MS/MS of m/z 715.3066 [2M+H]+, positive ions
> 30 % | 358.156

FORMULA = C19H20FN3O3
FRAGMENTS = 358.156 C19H21FN3O3+
INSTRUMENT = Bruker timsTOF Pro 2
COLLISION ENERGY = 20 eV
CCS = 252.0
